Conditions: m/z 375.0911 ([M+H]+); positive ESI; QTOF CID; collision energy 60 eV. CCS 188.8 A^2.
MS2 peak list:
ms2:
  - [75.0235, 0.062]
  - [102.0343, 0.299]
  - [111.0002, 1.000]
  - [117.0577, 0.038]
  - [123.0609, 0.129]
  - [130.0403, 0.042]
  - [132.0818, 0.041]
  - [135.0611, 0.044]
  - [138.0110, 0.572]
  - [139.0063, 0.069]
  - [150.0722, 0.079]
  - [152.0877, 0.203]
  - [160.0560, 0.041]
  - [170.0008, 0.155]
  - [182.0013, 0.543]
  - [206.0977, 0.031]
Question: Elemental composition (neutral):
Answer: C19H16ClFN2O3
Question: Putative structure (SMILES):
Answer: O=C(CCn1c(=O)oc2cc(Cl)ccc21)N1CCc2cc(F)ccc2C1
